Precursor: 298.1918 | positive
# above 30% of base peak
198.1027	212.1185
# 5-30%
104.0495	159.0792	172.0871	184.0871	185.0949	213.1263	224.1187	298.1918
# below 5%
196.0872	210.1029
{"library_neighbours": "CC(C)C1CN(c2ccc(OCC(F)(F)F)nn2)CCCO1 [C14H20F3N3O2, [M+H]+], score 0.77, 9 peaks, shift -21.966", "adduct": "[M+H]+", "formula": "C18H23N3O", "smiles": "C1(C2CCCCn3c(-c4ccccc4)nnc32)CCOCC1", "instrument": "Orbitrap ID-X", "collision_energy": "NCE 60%"}
